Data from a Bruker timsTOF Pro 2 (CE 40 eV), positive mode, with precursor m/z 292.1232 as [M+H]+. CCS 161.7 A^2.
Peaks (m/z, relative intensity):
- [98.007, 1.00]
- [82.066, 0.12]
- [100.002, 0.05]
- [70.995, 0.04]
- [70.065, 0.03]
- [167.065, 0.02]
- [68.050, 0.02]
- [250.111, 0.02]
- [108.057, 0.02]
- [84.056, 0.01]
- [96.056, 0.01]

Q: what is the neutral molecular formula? C13H17N5OS. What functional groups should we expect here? amide; tertiary amine; pyrrolidine; pyrazole; thiazole. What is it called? N-(1-{1-[(1,3-thiazol-5-yl)methyl]pyrrolidin-3-yl}-1H-pyrazol-3-yl)acetamide. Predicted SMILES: CC(=O)Nc1ccn(C2CCN(Cc3cncs3)C2)n1.
